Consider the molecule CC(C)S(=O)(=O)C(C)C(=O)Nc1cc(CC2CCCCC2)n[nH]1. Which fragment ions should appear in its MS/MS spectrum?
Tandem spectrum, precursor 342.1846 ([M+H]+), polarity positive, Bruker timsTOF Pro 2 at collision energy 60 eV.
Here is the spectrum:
83.0857 2 C6H11+
84.0557 10 C3H6N3+
95.0605 2 C5H7N2+
96.0558 41 C4H6N3+
97.0637 100
110.0718 3 C5H8N3+
135.0789 5
136.0867 7 C7H10N3+
179.1421 7
180.1501 19 C10H18N3+
190.1340 4 C11H16N3+
206.1289 3 C11H16N3O+
216.1496 12 C13H18N3+
218.1654 9 C13H20N3+
CCS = 189.8
